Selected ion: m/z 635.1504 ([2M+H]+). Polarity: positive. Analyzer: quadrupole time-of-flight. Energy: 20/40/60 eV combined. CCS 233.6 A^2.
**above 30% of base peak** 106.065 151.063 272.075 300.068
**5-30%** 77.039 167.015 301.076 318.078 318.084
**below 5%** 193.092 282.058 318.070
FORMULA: C16H15NO4S
FRAGMENTS: 318.078 C16H16NO4S+; 300.068 C16H14NO3S+; 272.075 C15H14NO2S+; 106.065 C7H8N+; 77.039 C6H5+
DIAGNOSTIC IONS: 77.039 = phenyl
GROUPS: carboxylic acid; aniline nitrogen; sulfonamide; benzene ring
SMILES: C=Cc1ccc(S(=O)(=O)Nc2cccc(CC(=O)O)c2)cc1
